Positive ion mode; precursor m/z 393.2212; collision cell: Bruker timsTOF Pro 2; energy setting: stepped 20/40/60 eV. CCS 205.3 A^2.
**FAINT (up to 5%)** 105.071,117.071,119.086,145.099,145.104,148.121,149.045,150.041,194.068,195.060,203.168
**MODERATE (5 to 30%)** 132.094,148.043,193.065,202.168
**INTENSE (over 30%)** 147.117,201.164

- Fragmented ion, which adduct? [M+H]+
- Top-ranked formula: C21H32N2O3S
- Candidate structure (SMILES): C1CN(CC(=O)NC2(c3ccc(C(C)(C)C)cc3)CCCC2)CCS1(=O)=O
